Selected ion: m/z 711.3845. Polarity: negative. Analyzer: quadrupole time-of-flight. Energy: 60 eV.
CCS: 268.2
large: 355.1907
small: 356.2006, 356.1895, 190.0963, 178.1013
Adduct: [2M-H]-
Neutral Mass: 356.1961
Formula: C18H24N6O2
Smiles: CN(C)c1nc(O)cc(C2CCN(C(=O)c3cn(C)nc3C3CC3)C2)n1
